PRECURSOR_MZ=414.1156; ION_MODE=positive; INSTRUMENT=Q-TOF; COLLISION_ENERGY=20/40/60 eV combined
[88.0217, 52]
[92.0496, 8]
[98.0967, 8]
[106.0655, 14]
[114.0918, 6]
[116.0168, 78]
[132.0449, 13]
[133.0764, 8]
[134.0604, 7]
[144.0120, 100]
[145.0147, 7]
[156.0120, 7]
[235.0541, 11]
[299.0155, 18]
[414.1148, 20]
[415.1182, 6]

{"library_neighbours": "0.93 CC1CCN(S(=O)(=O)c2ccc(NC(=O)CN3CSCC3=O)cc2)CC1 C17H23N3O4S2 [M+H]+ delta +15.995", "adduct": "[M+H]+", "formula": "C17H23N3O5S2", "precursor_ion": "C17H24N3O5S2+", "fragments": "299.0155 C11H11N2O4S2+, 235.0541 C11H11N2O2S+, 144.0120 C5H6NO2S+, 132.0449 C8H6NO+, 116.0168 C4H6NOS+, 106.0655 C7H8N+, 98.0967 C6H12N+, 88.0217 C3H6NS+", "groups": "amide, lactam, sulfonamide, thioether, benzene ring, morpholine", "smiles": "CC1CN(S(=O)(=O)c2ccc(NC(=O)CN3CSCC3=O)cc2)CC(C)O1"}
